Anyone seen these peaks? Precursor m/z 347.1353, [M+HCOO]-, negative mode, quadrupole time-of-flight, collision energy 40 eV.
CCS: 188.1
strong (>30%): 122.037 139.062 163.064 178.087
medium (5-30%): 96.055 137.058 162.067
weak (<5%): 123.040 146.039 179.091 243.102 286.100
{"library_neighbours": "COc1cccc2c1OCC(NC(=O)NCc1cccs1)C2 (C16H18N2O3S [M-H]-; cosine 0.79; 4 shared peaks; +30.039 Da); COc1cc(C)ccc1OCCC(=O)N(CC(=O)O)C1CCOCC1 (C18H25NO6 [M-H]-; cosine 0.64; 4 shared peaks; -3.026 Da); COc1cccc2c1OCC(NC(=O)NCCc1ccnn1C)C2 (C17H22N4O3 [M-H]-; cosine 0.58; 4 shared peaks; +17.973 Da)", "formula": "C15H18N4O3", "fragments": "178.087 C10H12NO2-; 163.064 C7H7N4O-; 122.037 C5H4N3O-", "smiles": "c1ccc(OC)c2c1CC(NC(=O)Nc1cnn(C)c1)CO2"}
